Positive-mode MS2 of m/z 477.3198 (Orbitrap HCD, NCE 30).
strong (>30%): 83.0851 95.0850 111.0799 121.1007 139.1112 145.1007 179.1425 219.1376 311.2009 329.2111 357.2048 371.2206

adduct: [M+H]+
formula: C28H44O6
groups: ketone, alcohol, steroid-type tetracycle
smiles: C=C(CC(O)C(C)(O)C1CCC2(O)C3=CC(=O)C4CC(O)C(O)CC4(C)C3CCC12C)C(C)C
name: Ergosta-7,24(28)-dien-6-one, 2,3,14,20,22-pentahydroxy-, (2beta,3beta,5beta,22R)-
